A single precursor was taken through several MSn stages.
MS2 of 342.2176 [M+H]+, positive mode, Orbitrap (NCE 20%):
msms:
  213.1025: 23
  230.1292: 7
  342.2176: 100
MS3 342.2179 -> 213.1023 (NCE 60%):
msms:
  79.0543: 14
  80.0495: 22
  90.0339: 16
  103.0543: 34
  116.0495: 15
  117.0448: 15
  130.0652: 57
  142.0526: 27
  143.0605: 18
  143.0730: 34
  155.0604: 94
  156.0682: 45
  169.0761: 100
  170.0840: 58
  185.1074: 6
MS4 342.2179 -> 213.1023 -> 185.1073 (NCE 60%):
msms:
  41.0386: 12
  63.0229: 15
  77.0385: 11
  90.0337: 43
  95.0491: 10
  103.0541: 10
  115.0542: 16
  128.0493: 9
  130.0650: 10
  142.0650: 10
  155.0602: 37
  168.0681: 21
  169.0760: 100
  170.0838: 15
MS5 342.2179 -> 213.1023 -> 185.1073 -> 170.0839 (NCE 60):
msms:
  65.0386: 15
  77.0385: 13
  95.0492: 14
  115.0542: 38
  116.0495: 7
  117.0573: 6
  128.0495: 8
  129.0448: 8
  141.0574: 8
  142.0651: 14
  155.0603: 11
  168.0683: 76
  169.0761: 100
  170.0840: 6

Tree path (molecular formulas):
C20H28N3O2+ -(C7H15NO)-> C13H13N2O+ -(CO)-> C12H13N2+ -(CH3)-> C11H10N2+
Question: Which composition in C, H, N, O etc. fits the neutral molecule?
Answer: C20H27N3O2
Question: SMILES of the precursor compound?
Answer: CCc1nc2ccc(C(=O)NC3CCC(CO)CC3)cc2nc1CC
